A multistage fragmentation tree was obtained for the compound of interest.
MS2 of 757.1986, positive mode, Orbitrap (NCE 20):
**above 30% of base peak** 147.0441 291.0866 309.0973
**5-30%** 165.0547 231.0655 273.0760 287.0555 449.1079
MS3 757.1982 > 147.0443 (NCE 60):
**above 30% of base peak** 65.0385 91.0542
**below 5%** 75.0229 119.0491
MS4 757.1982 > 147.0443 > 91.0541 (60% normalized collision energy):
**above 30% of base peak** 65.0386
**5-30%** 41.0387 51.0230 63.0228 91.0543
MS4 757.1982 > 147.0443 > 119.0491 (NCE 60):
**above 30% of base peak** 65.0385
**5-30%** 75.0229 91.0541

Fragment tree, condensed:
C36H37O18+ -(C27H30O16)-> C9H7O2+ -(C2O2)-> C7H7+
C36H37O18+ -(C27H30O16)-> C9H7O2+ -(CO)-> C8H7O+
State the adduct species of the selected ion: [M+H]+. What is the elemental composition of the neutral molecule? C36H36O18. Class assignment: Flavonoids / Flavonoid glycosides. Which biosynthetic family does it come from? Shikimates and Phenylpropanoids; Flavonoids; Flavonols. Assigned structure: O=C(C=Cc1ccc(O)cc1)OC1C(Oc2c(-c3ccc(O)cc3)oc3cc(OC4OC(CO)C(O)C(O)C4O)cc(O)c3c2=O)OC(CO)C(O)C1O. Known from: Ononis vaginalis, Allium victorialis.
